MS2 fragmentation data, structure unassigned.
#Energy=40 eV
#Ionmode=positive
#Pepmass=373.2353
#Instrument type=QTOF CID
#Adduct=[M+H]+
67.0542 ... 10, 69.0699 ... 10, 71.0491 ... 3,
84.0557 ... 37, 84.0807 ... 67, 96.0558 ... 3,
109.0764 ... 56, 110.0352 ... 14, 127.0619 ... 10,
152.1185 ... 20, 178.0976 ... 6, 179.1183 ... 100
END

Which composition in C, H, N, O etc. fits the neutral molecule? C19H28N6O2. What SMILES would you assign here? CC(C)c1nc(C2(NC(=O)Nc3cnn(C(C)C4CC4)c3)CCCC2)no1.
